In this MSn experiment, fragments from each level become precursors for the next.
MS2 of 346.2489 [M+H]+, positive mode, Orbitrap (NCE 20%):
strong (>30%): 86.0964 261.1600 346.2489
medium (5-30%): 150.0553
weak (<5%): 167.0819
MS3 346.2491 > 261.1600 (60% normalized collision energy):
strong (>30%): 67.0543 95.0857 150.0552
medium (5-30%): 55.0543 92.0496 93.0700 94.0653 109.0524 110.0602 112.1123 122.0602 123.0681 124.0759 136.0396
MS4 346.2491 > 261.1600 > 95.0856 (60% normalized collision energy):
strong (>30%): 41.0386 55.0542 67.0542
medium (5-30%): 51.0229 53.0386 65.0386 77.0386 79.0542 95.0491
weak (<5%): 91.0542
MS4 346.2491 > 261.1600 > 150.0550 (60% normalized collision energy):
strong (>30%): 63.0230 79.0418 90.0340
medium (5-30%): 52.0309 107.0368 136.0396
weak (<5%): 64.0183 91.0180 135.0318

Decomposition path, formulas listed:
C20H32N3O2+ -(C5H11N)-> C15H21N2O2+ -(C8H10N2O2)-> C7H11+
C20H32N3O2+ -(C5H11N)-> C15H21N2O2+ -(C7H13N)-> C8H8NO2+
- Candidate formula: C20H31N3O2
- Structure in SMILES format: COc1ccc(CC(=O)NCC2(N3CCCCC3)CCCCC2)nc1
